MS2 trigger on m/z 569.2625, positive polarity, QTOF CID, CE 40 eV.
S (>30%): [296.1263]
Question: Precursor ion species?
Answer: [2M+Na]+
Question: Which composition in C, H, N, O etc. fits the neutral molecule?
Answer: C16H19NO3
Question: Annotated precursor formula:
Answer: C32H38N2NaO6+
